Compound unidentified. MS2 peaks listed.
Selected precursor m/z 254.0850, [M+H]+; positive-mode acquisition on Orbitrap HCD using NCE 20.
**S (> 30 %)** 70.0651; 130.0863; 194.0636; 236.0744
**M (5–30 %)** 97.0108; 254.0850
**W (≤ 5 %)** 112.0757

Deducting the [M+H]+ adduct from the precursor gives 254.0850 - 1.0073 = 253.0777 Da.
My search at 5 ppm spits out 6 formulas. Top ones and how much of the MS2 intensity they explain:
C10H9F2N5O +0.8 ppm, 50%
C12H15NO3S +1.8 ppm, 100%
C10H17F2NS2 +2.7 ppm, 33%
C9H16FNO4S -2.7 ppm, 48%
C7H10F3N5O2 -3.7 ppm, 31%
Alternative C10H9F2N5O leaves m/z 194.0636 unexplained; C12H15NO3S annotates it as C10H12NOS+.
Final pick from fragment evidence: C12H15NO3S, at +1.8 ppm, RDBE 6.
Fragment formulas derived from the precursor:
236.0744 C12H14NO2S+, loss of water (H2O)
194.0636 C10H12NOS+, loss of acetic acid (C2H4O2)
130.0863 C6H12NO2+, loss of C6H4OS
97.0108 C5H5S+, loss of C7H11NO3
70.0651 C4H8N+, loss of C8H8O3S; pyrrolinium (proline/pyrrolidine immonium)
The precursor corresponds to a C12H15NO3S species with structure C1CCC(CC(=O)O)N1C(=O)Cc1ccsc1.
